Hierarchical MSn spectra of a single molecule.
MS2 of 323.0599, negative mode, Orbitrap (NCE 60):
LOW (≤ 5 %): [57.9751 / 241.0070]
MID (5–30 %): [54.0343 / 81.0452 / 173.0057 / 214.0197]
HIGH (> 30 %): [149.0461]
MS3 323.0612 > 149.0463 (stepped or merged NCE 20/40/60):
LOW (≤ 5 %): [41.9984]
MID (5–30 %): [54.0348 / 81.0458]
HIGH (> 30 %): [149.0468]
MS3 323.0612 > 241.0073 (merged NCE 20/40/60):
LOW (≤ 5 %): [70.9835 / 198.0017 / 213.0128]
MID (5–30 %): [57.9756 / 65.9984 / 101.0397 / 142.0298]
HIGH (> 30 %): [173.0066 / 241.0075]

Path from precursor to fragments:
C16H11N4O2S- -(C4H6N2)-> C12H5N2O2S-
Q: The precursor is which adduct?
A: [M-H]-
Q: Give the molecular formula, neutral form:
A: C16H12N4O2S
Q: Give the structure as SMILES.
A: c1(-c2cc3ccccc3o2)csc(NC(=O)c2ccnn2C)n1
